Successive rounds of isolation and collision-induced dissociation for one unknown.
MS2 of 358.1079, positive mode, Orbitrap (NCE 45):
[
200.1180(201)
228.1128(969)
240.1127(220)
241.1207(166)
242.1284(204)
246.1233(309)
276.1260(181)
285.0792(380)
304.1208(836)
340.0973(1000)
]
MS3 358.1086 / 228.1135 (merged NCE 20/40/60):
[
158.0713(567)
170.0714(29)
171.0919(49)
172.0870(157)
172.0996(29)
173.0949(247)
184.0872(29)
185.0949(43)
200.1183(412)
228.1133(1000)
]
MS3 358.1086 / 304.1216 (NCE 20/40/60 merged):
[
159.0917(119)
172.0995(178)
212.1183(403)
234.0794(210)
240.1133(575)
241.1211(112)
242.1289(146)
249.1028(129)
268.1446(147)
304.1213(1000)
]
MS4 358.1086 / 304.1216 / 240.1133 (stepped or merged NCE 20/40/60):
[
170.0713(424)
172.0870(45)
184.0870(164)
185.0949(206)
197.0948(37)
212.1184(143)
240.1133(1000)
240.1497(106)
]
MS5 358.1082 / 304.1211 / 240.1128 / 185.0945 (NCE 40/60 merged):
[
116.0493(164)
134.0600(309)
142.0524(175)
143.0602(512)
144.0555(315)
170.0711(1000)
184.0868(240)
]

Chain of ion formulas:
C16H22Cl2N3O2+, minus C3H8Cl2O gives C13H14N3O+
C16H22Cl2N3O2+, minus ClH3O gives C16H19ClN3O+, minus C2H5Cl gives C14H14N3O+, minus C3H3O gives C11H11N3+
Ion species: [M+H]+
Which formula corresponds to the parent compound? C16H21Cl2N3O2
Compound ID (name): Bendamustine
Propose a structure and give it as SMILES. Cn1c(CCCC(=O)O)nc2cc(N(CCCl)CCCl)ccc21
